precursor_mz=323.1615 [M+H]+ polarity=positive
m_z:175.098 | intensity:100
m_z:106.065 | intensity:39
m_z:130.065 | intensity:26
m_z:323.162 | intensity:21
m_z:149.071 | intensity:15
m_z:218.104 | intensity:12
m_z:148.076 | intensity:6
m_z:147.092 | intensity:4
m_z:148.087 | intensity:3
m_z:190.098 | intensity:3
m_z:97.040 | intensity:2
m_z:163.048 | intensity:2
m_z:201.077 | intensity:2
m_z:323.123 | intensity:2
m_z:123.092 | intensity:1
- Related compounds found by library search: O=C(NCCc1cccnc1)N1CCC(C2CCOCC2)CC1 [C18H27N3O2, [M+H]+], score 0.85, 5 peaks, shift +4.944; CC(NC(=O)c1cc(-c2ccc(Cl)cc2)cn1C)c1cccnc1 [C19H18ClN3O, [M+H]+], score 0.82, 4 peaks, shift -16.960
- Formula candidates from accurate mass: C17H18N6O (0.0 ppm), C9H20ClFN10 (-0.8 ppm), C11H23ClF4N4 (-1.6 ppm), C16H28ClFOS (+2.7 ppm), C16H22N2O5 (+4.2 ppm); 20 CHNOPSFCl formulas within 5 ppm
- Deduce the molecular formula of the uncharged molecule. C17H18N6O
- Elemental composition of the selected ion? C17H19N6O+
- Does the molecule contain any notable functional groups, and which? urea, benzene ring, pyridine
- SMILES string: O=C(NCCc1ccncc1)NCc1cn(-c2ccccc2)nn1
- MS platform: Orbitrap ID-X
- Energy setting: NCE 15
